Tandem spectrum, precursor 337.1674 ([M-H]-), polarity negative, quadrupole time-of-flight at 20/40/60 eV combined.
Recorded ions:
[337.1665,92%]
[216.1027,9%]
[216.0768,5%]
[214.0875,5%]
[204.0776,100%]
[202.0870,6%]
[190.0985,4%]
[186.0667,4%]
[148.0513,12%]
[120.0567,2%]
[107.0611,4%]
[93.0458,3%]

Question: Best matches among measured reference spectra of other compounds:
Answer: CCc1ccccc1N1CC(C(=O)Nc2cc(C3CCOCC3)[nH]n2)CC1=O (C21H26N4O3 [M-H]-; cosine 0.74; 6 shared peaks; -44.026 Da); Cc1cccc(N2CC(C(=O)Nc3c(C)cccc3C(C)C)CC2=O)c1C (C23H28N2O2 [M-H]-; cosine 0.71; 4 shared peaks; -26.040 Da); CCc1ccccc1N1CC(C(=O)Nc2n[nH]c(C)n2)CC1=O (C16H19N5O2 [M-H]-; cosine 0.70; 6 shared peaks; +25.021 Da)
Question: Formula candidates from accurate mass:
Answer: C19H22N4O2 (+1.2 ppm), C15H27FO7 (+1.8 ppm), C19H30OS2 (+2.6 ppm), C18H27ClN2O2 (-4.2 ppm); 39 CHNOPSFCl formulas within 10 ppm
Question: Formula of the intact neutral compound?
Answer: C19H22N4O2
Question: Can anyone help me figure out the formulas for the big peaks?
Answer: 216.1027 C13H14NO2-; 216.0768 C11H10N3O2-; 214.0875 C13H12NO2-; 204.0776 C10H10N3O2-; 202.0870 C12H12NO2-; 190.0985 C10H12N3O-; 186.0667 C10H8N3O-; 148.0513 C7H6N3O-
Question: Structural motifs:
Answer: amide; lactam; benzene ring; pyrimidine
Question: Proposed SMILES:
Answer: Cc1nccc(CNC(=O)C2CC(=O)N(C(C)c3ccccc3)C2)n1
